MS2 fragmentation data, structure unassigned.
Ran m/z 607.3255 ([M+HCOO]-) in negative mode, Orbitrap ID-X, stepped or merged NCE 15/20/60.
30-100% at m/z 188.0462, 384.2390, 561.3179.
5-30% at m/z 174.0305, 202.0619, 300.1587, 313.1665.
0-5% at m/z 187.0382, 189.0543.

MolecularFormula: C31H42N6O4. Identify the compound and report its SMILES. COc1cc2c(N3CCN(C(=O)Nc4ccc(OC(C)C)cc4)CC3)ncnc2cc1OCCCN1CCCCC1. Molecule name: Tandutinib.
